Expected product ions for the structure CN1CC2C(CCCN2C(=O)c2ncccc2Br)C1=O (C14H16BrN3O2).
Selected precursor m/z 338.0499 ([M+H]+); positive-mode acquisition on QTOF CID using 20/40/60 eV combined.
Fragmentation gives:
(76.0194; 5.4) [C5H2N+]  (110.0603; 2.2) [C6H8NO+]  (137.1081; 3.7) [C8H13N2+]  (138.0922; 10.6) [C8H12NO+]  (155.9450; 100.0) [C5H3BrN+]  (173.9557; 4.0)  (183.9399; 31.2) [C6H3BrNO+]  (238.9817; 6.0) [C9H8BrN2O+]  (338.0499; 58.6) [C14H17BrN3O2+]
